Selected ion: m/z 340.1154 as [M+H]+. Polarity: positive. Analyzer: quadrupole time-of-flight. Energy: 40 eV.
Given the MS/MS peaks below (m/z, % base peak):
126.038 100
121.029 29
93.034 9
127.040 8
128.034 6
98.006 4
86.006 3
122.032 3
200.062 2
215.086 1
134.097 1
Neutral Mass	339.1075
Precursor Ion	C15H22N3O2S2+
Fragments	126.038 C6H8NS+; 86.006 C3H4NS+
Formula	C15H21N3O2S2
Name	3-(dimethylamino)-4-methyl-N-[2-(1,3-thiazol-2-yl)propan-2-yl]benzene-1-sulfonamide
Smiles	Cc1ccc(S(=O)(=O)NC(C)(C)c2nccs2)cc1N(C)C
